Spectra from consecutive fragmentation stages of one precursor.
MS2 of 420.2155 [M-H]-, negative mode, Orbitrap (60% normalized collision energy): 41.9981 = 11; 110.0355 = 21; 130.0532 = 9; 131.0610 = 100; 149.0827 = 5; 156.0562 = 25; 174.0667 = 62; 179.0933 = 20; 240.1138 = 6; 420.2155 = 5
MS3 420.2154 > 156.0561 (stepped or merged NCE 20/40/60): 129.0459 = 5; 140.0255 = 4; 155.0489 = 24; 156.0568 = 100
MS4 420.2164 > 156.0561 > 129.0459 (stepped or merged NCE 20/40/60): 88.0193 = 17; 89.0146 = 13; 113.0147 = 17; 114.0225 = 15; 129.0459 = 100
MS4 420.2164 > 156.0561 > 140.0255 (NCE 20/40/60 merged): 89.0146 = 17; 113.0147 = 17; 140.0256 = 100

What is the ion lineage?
C22H26N7O2- -(C13H20N4O2)-> C9H6N3- -(CHN)-> C8H5N2-
C22H26N7O2- -(C13H20N4O2)-> C9H6N3- -(CH4)-> C8H2N3-
formula: C22H27N7O2
smiles: Cc1nc2c(C(=O)NC3CCCN(c4cc(N5CCOCC5)ncn4)C3)cccc2[nH]1
